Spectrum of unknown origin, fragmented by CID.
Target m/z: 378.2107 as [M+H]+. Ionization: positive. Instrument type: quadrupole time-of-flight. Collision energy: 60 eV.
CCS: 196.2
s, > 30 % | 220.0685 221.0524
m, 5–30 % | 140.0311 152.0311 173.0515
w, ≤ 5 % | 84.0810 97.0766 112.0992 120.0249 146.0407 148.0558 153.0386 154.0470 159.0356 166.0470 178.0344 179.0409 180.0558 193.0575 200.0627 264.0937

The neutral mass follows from [M+H]+ as 378.2107 - 1.0073 = 377.2034 Da.
Elemental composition C19H25F2N5O (+1.9 ppm, RDBE 9), picked from 42 formulas within 10 ppm.
Fragments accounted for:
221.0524 C11H7F2N2O+, loss of C8H19N3
220.0685 C11H8F2N3+, loss of C8H18N2O
178.0344 C9H4F2N2+, loss of C10H22N3O
84.0810 C5H10N+, loss of C14H16F2N4O
Putative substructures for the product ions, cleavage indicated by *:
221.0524 *C(=O)c1cc(C)n(-c2c(F)cccc2F)n1
178.0344 *c1cc(*)n(-c2c(F)cccc2F)n1
Spectrum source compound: CCN1CCN(CCNC(=O)c2cc(C)n(-c3c(F)cccc3F)n2)CC1, C19H25F2N5O.
